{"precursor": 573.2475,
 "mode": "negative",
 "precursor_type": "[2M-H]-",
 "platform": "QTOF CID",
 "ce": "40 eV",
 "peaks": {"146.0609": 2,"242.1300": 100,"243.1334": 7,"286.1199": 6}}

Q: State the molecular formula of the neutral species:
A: C15H17N3O3
Q: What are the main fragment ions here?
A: 286.1199 C15H16N3O3-; 242.1300 C14H16N3O-
Q: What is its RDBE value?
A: 9
Q: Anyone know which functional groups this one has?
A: carboxylic acid; amide; benzene ring; pyrazole
Q: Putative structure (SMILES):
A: Cc1cc(C(=O)Nc2cccc(C(C)C(=O)O)c2)n(C)n1
Q: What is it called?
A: 2-[3-(1,3-dimethyl-1H-pyrazole-5-amido)phenyl]propanoic acid
